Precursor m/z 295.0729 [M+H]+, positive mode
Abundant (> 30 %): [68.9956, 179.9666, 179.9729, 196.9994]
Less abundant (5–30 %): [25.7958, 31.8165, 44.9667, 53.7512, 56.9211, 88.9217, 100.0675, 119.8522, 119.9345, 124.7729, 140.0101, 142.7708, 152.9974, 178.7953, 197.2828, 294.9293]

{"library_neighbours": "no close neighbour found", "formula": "C11H13F3N2O2S", "instrument": "Bruker timsTOF Pro 2", "collision_energy": "20/40/60 eV combined", "ccs": "228.8"}
